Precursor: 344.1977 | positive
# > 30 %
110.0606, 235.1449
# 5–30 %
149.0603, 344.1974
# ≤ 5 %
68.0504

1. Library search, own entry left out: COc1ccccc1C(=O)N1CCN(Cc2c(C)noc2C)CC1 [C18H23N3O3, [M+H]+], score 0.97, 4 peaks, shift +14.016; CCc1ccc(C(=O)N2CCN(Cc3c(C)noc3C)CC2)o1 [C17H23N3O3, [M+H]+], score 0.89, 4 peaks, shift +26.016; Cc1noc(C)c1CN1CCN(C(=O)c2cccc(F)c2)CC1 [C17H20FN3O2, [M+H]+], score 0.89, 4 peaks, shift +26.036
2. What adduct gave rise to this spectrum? [M+H]+
3. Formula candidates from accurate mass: C19H25N3O3 (+2.4 ppm), C13H26N7O2P (+5.4 ppm), C16H26F5NO (-8.8 ppm); 39 CHNOPSFCl formulas within 10 ppm
4. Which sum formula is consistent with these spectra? C19H25N3O3
5. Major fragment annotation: 235.1449 C13H19N2O2+, 149.0603 C9H9O2+, 110.0606 C6H8NO+
6. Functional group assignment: amide; tertiary amine; benzene ring; piperazine
7. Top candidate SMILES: CCOc1cccc(C(=O)N2CCN(Cc3c(C)noc3C)CC2)c1
8. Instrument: Bruker timsTOF Pro 2
9. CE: 20 eV
10. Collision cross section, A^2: 192.5
